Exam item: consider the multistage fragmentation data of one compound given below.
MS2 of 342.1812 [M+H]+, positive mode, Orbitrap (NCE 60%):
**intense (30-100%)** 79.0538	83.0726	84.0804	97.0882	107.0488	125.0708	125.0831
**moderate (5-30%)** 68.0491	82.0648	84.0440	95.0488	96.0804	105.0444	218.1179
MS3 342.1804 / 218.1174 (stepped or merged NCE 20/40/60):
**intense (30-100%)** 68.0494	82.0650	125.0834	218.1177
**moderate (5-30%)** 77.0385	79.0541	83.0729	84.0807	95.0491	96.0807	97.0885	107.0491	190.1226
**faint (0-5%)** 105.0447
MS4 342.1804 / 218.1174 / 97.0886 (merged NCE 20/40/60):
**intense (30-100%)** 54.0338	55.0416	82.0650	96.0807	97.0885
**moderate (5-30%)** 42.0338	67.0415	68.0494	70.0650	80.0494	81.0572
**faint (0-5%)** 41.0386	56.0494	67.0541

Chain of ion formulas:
C19H24N3O3+, minus C6H8N2O gives C13H16NO2+, minus C7H5O2 gives C6H11N+
{"formula": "C19H23N3O3", "smiles": "C(Oc1ccccc1)C(=O)N1CCCC(Oc2cc(C)nc(C)n2)C1"}
